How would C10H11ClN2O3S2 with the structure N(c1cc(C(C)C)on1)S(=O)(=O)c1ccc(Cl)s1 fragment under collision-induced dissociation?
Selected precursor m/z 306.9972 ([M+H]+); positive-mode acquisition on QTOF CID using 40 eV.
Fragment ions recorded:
(72.985,239)
(80.050,142)
(94.065,293)
(95.073,142)
(104.956,999)
(111.056,367)
(116.956,487)
(117.964,459)
(125.071,52)
(126.079,94)
(131.967,153)
(132.951,564)
(137.017,129)
(143.968,40)
(164.923,39)
(170.979,38)
(180.918,539)
(183.962,40)
(189.033,206)
(206.051,41)
